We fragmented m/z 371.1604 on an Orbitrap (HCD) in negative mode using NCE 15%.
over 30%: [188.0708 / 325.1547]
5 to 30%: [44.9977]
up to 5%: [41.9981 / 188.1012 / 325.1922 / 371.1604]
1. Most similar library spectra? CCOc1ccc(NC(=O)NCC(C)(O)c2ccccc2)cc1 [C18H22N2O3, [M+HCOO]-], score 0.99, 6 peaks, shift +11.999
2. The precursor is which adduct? [M+HCOO]-
3. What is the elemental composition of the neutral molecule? C19H22N2O3
4. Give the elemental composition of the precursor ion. C20H23N2O5-
5. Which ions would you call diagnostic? 41.9981 = cyanate
6. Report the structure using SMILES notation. CCOc1ccc(NC(=O)NCC2(O)Cc3ccccc3C2)cc1
